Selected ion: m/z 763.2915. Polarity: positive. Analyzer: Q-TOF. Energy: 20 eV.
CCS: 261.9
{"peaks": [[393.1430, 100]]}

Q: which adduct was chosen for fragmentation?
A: [2M+Na]+
Q: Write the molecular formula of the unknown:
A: C20H22N2O5
Q: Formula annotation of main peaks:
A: 393.1430 C20H22N2NaO5+
